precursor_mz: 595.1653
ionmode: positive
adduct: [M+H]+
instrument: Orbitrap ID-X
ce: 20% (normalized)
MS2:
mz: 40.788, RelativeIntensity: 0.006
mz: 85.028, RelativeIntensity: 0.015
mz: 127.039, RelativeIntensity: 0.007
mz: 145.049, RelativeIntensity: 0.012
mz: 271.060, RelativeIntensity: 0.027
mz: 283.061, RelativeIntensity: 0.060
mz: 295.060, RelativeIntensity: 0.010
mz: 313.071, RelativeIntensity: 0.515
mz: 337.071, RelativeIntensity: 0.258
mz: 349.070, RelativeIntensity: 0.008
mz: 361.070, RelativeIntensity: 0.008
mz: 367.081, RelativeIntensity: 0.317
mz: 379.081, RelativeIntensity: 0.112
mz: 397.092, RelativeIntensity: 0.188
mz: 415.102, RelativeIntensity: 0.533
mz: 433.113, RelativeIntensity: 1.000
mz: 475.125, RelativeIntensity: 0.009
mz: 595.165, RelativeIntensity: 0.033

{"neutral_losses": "C6H10O5 (an anhydrohexose) to 433.113, C6H12O6 (a hexose) to 415.102", "formula": "C27H30O15", "smiles": "O=c1cc(-c2ccc(O)cc2)oc2cc(O)c(C3OC(CO)C(O)C(O)C3OC3OC(CO)C(O)C(O)C3O)c(O)c12", "name": "Meloside A", "reported_from": "Cucumis sativus, Cucumis melo"}
